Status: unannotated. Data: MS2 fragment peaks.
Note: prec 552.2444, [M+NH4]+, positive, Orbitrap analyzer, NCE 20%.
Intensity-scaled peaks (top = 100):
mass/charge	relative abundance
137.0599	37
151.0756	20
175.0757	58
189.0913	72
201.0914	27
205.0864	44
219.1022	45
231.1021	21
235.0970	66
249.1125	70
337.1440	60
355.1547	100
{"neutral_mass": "534.2101", "precursor_ion": "C27H38NO11+", "fragments": "355.1547 C21H23O5+; 337.1440 C21H21O4+; 249.1125 C14H17O4+; 235.0970 C13H15O4+; 219.1022 C13H15O3+; 205.0864 C12H13O3+; 189.0913 C12H13O2+; 175.0757 C11H11O2+", "formula": "C27H34O11", "rdbe": "11", "class": "Lignans, neolignans and related compounds > Lignan glycosides", "np_class": "Shikimates and Phenylpropanoids / Lignans", "groups": "alcohol, methoxy, glycoside, benzene ring", "smiles": "COc1ccc(C2OCC3C(c4ccc(OC5OC(CO)C(O)C(O)C5O)c(OC)c4)OCC23)cc1OC", "name": "Phillyrin"}
